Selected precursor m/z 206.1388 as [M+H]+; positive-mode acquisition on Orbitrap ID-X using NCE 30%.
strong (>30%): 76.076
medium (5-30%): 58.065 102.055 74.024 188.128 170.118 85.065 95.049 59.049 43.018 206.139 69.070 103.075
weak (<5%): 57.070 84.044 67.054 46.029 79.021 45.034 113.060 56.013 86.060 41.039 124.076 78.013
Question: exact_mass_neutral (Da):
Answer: 205.1314
Question: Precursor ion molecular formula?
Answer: C9H20NO4+
Question: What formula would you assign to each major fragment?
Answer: 188.128 C9H18NO3+, 170.118 C9H16NO2+, 102.055 C4H8NO2+, 95.049 C6H7O+, 85.065 C5H9O+, 76.076 C3H10NO+, 74.024 C2H4NO2+, 58.065 C3H8N+
Question: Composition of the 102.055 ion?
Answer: C4H8NO2+
Question: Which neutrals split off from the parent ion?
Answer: H2O (water) to 188.128, H4O2 (two waters) to 170.118
Question: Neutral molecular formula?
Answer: C9H19NO4
Question: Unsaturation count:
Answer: 1
Question: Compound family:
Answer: Fatty amides
Question: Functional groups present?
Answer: amide; alcohol
Question: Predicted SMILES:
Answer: CC(C)(CO)C(O)C(=O)NCCCO
